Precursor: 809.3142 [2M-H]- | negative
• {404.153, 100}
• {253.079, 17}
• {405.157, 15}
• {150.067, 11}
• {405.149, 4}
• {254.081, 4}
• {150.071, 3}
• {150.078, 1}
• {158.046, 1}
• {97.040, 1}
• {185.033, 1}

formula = C22H20FN5O2
rdbe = 15
smiles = O=C(CCCCc1c[nH]nn1)Nc1ccc(Oc2ccc(F)cc2)c2ccncc12
instrument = Bruker timsTOF Pro 2
collision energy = stepped 20/40/60 eV
ccs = 276.8
